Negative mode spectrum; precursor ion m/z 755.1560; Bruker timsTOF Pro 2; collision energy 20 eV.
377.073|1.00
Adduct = [2M-H]-
Formula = C18H19ClN2O3S
